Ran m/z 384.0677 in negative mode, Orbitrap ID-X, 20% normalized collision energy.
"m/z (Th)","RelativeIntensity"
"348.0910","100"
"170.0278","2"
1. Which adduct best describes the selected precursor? [M+Cl]-
2. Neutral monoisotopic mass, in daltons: 349.0984
3. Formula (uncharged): C17H19NO5S
4. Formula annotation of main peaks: 348.0910 C17H18NO5S-
5. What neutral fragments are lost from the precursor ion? ClH (hydrogen chloride) to 348.0910
6. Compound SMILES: CC(O)(CNS(=O)(=O)Cc1ccccc1)c1ccc2c(c1)OCO2
